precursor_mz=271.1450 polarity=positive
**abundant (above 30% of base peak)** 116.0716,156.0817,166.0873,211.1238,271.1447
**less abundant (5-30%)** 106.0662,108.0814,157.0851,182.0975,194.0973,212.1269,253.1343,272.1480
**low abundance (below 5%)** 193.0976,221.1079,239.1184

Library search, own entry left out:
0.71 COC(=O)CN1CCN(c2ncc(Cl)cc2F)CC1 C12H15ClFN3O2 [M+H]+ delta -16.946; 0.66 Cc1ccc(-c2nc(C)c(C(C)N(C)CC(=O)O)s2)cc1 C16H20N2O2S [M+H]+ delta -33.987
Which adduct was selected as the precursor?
[M+H]+
Possible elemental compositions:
C8H20ClFN6O (+2.3 ppm), C16H18N2O2 (+3.3 ppm), C8H23ClN6S (-6.0 ppm), C12H24ClFO3 (-7.7 ppm); 19 CHNOPSFCl formulas within 10 ppm
Give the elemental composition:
C16H18N2O2
Which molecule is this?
2-methoxy-1-{1-phenyl-1H,2H,3H,4H-pyrrolo[1,2-a]pyrazin-2-yl}ethan-1-one
Assigned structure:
COCC(=O)N1CCn2cccc2C1c1ccccc1
Instrument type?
Bruker timsTOF Pro 2
Which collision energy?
20 eV
CCS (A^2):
162.3
